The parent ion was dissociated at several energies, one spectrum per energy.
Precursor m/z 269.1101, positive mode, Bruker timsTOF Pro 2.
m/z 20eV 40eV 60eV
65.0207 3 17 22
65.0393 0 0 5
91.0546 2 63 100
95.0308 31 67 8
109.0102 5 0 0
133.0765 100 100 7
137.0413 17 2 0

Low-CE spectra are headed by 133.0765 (C8H9N2+); high-CE spectra are headed by 91.0546 (C7H7+).
Which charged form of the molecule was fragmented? [M+H]+
Major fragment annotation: 133.0765 C8H9N2+, 95.0308 C3H5F2O+, 91.0546 C7H7+, 65.0207 C2H3F2+
Best-fit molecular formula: C13H14F2N2O2
Write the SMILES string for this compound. Cc1ccc(-c2noc(CCOCC(F)F)n2)cc1
